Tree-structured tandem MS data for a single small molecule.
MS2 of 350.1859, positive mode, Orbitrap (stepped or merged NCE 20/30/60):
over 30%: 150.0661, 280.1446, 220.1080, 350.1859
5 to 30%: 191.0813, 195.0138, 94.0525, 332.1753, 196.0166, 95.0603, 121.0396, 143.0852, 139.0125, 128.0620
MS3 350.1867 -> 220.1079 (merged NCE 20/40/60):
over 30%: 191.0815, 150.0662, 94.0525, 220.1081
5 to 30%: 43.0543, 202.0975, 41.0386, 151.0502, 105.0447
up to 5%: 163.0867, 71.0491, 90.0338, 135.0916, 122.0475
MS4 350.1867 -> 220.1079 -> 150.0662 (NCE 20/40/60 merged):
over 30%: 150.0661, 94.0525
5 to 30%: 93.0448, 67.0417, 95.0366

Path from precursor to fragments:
C21H24N3O2+ -(C10H10)-> C11H14N3O2+ -(C4H6O)-> C7H8N3O+
Adduct	[M+H-H2O]+
Formula	C21H25N3O3
Smiles	CC(C)C(=O)Nc1cc(C(=O)N2CCC(O)(c3ccccc3)CC2)ccn1
